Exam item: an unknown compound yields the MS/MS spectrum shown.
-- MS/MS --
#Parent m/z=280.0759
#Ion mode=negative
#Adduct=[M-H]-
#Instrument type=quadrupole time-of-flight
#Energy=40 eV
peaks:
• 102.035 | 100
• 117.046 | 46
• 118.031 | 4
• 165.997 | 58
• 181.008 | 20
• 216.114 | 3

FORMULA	C12H15N3O3S
NAME	2-(3-cyanobenzenesulfonamido)-3-methylbutanamide
SMILES	CC(C)C(NS(=O)(=O)c1cccc(C#N)c1)C(N)=O
